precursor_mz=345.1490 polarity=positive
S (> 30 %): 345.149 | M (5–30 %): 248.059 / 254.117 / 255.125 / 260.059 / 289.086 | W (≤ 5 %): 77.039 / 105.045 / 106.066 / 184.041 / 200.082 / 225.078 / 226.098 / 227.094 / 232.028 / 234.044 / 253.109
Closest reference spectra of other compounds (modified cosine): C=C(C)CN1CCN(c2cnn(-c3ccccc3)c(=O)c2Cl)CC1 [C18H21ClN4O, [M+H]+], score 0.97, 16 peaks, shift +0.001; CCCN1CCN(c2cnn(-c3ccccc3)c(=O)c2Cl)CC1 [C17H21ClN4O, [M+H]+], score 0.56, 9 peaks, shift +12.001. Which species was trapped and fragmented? [M+Na]+. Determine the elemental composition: C16H20F2N4O. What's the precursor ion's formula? C16H20F2N4NaO+. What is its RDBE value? 8. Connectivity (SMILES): Cc1ccn2cc(C(=O)NC3CCN(CC(F)F)CC3)nc2c1. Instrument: Bruker timsTOF Pro 2. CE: 20/40/60 eV combined. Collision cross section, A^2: 189.8.
